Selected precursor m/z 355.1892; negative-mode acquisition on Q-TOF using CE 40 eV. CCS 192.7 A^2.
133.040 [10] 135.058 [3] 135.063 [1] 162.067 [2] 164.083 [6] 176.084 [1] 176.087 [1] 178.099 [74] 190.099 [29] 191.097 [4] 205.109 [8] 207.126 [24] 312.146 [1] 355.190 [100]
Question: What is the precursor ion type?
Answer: [M-H]-
Question: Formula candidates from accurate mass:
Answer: C18H24N6O2 (+1.1 ppm), C16H29N4O3P (-3.5 ppm), C17H34ClFO2S (+3.6 ppm), C15H30F2N2O3S (+5.5 ppm), C18H26F6 (+7.3 ppm); 49 CHNOPSFCl formulas within 10 ppm
Question: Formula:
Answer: C18H24N6O2
Question: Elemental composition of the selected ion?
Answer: C18H23N6O2-
Question: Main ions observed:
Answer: 207.126 C10H15N4O-, 205.109 C10H13N4O-, 190.099 C10H12N3O-, 178.099 C9H12N3O-, 133.040 C7H5N2O-
Question: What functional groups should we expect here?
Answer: amide; pyrrolidine; pyrazole; pyrimidine
Question: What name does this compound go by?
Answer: 6-[1-(3-cyclopropyl-1-methyl-1H-pyrazole-4-carbonyl)pyrrolidin-3-yl]-2-(dimethylamino)pyrimidin-4-ol
Question: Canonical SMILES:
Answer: CN(C)c1nc(O)cc(C2CCN(C(=O)c3cn(C)nc3C3CC3)C2)n1
